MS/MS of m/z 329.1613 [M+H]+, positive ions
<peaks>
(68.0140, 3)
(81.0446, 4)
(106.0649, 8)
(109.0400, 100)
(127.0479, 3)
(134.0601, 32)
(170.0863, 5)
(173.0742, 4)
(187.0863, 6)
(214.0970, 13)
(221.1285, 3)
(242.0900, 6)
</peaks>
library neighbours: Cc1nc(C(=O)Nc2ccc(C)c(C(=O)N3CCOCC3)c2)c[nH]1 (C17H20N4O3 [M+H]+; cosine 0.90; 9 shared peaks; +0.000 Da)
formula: C17H20N4O3
precursor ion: C17H21N4O3+
fragments: 214.0970 C12H12N3O+; 187.0863 C11H11N2O+; 134.0601 C8H8NO+; 109.0400 C5H5N2O+; 106.0649 C7H8N+
smiles: Cc1ccc(NC(=O)c2nc[nH]c2C)cc1C(=O)N1CCOCC1
instrument: Bruker timsTOF Pro 2
collision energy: 40 eV
ccs: 190.5
